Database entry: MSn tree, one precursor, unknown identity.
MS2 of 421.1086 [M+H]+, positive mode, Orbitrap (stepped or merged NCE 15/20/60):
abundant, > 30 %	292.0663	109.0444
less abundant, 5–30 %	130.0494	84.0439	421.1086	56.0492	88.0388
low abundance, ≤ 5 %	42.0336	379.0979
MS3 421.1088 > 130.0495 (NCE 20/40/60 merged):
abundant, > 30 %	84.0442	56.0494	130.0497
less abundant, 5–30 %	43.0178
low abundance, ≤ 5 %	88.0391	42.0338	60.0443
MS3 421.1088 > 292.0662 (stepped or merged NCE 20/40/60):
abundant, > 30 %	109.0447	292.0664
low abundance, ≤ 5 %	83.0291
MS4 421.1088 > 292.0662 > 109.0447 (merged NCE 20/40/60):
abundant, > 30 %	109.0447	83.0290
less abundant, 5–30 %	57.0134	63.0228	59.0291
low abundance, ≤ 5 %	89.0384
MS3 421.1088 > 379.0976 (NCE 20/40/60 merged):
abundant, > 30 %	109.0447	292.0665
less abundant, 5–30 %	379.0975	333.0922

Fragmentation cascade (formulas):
C17H18FN6O4S+ -(C12H10FN5OS)-> C5H8NO3+
C17H18FN6O4S+ -(C5H7NO3)-> C12H11FN5OS+ -(C5H5N5OS)-> C7H6F+
C17H18FN6O4S+ -(C2H2O)-> C15H16FN6O3S+
Formula: C17H17FN6O4S
Smiles: CC(=O)NC(CSc1nc2c(=O)[nH]c(N)nc2n1Cc1ccc(F)cc1)C(=O)O
